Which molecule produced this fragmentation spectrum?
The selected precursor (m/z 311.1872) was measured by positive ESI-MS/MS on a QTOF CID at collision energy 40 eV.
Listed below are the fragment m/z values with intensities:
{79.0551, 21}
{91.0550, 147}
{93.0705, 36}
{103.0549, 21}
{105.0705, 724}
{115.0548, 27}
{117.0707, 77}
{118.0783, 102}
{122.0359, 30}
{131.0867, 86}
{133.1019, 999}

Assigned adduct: [M+H]+. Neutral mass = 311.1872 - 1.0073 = 310.1799 Da.
A 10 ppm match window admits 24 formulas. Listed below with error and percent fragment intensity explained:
C18H22N4O +1.8 ppm, 100%
C15H23FN4O2 -1.9 ppm, 100%
C11H19FN10 +6.8 ppm, 99%
C15H26N4OS -9.1 ppm, 100%
The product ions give C18H22N4O and C15H23FN4O2 the same support; formula: C18H22N4O (+1.8 ppm, RDBE 10).
Fragment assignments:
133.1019 C10H13+, loss of C8H10N4O
131.0867 C10H11+, loss of C8H12N4O
118.0783 C9H10+, loss of C9H13N4O
117.0707 C9H9+, loss of C9H14N4O
105.0705 C8H9+, loss of C10H14N4O
93.0705 C7H9+, loss of C11H14N4O
91.0550 C7H7+, loss of C11H16N4O; benzyl/tropylium
ID: CC(C)c1ccc(CN(C(=O)c2cncnc2N)C2CC2)cc1  FORMULA: C18H22N4O
